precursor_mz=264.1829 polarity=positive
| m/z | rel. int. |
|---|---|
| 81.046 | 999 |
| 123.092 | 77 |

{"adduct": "[M+H]+", "neutral_mass": "263.1746", "candidate_formulas": "C13H21N5O (+3.9 ppm), C13H29NS2 (+5.6 ppm), C12H25NO5 (+8.9 ppm); 7 CHNOPSFCl formulas within 10 ppm", "formula": "C13H21N5O", "smiles": "CCCn1cc(CNc2nnc(C(C)(C)C)o2)cn1", "name": "5-tert-butyl-N-[(1-propyl-1H-pyrazol-4-yl)methyl]-1,3,4-oxadiazol-2-amine", "instrument": "Bruker timsTOF Pro 2", "collision_energy": "60 eV"}
